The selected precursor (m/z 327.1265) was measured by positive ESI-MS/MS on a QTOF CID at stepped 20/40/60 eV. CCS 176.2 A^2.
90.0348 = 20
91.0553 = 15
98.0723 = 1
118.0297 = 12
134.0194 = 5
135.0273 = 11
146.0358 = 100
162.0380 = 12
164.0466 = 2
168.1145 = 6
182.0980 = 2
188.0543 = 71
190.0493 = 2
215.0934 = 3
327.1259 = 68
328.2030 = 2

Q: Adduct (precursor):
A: [M+H]+
Q: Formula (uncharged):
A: C17H15FN4O2
Q: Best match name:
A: 7-[3-(3-fluorophenoxy)pyrrolidine-1-carbonyl]-1H-1,2,3-benzotriazole
Q: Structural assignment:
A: O=C(c1cccc2nn[nH]c12)N1CCC(Oc2cccc(F)c2)C1
